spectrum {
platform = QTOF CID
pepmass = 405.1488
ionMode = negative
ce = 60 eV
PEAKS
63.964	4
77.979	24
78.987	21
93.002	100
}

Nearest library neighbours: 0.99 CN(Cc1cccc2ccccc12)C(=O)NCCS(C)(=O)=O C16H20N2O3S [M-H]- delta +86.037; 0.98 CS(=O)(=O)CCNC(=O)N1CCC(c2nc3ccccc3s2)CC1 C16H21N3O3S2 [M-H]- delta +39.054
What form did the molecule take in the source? [M+HCOO]-
Formula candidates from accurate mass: C19H24N2O3S (-0.5 ppm), C9H22F2N8O3S (+0.6 ppm), C12H30ClN4O2PS (-2.7 ppm); 86 CHNOPSFCl formulas within 10 ppm
Best-fit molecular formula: C19H24N2O3S
Which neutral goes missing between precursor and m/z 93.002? C18H20N2O3
Structure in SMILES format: c12ccccc1c(C1CCN(C(=O)NCCS(C)(=O)=O)CC1)ccc2
